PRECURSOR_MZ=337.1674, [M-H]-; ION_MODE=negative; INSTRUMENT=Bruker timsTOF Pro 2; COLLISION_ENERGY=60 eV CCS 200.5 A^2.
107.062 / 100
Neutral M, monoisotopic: 338.1743
Based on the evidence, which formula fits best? C19H22N4O2
Can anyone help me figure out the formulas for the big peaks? 107.062 C6H7N2-
What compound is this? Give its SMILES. Cc1cnccc1NC(=O)NCc1ccc(CN2CCCC2=O)cc1
Which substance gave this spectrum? 3-(3-methylpyridin-4-yl)-1-({4-[(2-oxopyrrolidin-1-yl)methyl]phenyl}methyl)urea
